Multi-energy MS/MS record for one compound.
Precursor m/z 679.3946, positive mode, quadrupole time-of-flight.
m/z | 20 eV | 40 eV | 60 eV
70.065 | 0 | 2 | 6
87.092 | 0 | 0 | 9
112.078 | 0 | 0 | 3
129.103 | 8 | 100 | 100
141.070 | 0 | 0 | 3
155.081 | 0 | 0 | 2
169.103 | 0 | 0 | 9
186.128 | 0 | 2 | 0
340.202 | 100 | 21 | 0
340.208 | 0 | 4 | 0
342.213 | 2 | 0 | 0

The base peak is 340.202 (C20H26N3O2+) when the collision energy is low and 129.103 (C6H13N2O+) when it is high.
1. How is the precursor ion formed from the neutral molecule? [2M+H]+
2. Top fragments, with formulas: 340.202 C20H26N3O2+, 129.103 C6H13N2O+
3. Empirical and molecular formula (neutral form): C20H25N3O2
4. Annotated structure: CC(=O)N1CCC(NC(=O)NC(C)Cc2ccc3ccccc3c2)C1
